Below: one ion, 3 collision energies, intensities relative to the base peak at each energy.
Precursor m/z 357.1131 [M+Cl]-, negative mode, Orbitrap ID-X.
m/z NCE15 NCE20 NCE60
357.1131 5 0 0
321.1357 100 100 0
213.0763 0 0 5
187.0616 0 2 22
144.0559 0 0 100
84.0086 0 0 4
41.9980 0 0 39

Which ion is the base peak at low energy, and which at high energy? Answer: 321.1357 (C18H17N4O2-) and 144.0559 (C8H6N3-), respectively.
Question: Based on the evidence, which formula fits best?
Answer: C18H18N4O2
Question: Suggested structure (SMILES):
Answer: O=C(NC(CO)Cc1ccccc1)c1cc(-c2ccccn2)n[nH]1
